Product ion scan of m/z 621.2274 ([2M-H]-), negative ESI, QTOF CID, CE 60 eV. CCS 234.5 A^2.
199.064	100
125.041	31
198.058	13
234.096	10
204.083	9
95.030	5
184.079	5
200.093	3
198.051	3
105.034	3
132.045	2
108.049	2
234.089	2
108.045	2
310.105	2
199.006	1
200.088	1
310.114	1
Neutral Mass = 311.1169
Formula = C15H18FNO5
Fragments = 204.083 C12H11FNO-, 125.041 C7H6FO-, 95.030 C6H4F-
Name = 1-(2-fluoro-3-methoxybenzoyl)-3-(methoxymethyl)pyrrolidine-3-carboxylic acid
Smiles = COCC1(C(=O)O)CCN(C(=O)c2cccc(OC)c2F)C1
